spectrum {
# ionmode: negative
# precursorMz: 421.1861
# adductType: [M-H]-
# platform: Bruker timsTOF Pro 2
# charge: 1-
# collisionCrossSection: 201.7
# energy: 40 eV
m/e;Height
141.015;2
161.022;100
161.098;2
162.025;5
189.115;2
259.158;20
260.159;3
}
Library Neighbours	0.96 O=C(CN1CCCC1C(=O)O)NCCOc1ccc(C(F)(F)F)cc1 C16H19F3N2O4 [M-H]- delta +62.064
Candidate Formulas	C21H25F3N4O2 (+1.0 ppm), C14H33F2N4O4PS (+1.3 ppm), C18H35ClN4OS2 (-1.7 ppm), C19H33ClFN2O3P (+7.7 ppm), C17H30N2O10 (+7.9 ppm); 136 CHNOPSFCl formulas within 10 ppm
Formula	C21H25F3N4O2
Precursor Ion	C21H24F3N4O2-
Rdbe	10
Groups	amide, benzene ring, piperidine, trifluoromethyl
Smiles	CC(C)(Oc1ccc(C(F)(F)F)cc1)C(=O)N1CCCC(c2n[nH]c(C3CC3)n2)C1
